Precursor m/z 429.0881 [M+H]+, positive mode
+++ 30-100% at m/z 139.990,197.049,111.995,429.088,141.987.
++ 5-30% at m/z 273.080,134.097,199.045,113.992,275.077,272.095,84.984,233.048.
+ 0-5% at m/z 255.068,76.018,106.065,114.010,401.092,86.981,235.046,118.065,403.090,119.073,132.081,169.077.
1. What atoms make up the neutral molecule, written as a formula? C21H18Cl2N4O2
2. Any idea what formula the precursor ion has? C21H19Cl2N4O2+
3. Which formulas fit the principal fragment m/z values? 272.095 C15H15ClN3+, 255.068 C15H12ClN2+, 233.048 C12H10ClN2O+, 139.990 C6H3ClNO+, 134.097 C9H12N+, 111.995 C5H3ClN+
4. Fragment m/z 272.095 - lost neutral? C6H4ClNO2
5. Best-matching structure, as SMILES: CC(CN(C(=O)c1ccncc1Cl)c1ccccc1)NC(=O)c1ccncc1Cl
6. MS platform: Bruker timsTOF Pro 2
7. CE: 20/40/60 eV combined
8. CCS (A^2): 199.9
